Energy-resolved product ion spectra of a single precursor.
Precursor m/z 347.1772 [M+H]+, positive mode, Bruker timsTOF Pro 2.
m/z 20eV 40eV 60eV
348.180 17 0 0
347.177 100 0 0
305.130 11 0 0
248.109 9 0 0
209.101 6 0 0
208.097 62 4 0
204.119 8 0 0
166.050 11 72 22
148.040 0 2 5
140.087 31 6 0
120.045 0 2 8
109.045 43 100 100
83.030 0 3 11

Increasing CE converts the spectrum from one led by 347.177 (C19H24FN2O3+) to one led by 109.045 (C7H6F+).
Fragments	305.130 C16H18FN2O3+, 208.097 C11H14NO3+, 166.050 C8H8NO3+, 140.087 C8H11FN+, 109.045 C7H6F+
Formula	C19H23FN2O3
Smiles	Cc1[nH]c(C(=O)N(C)Cc2ccccc2F)c(C)c1C(=O)OC(C)C
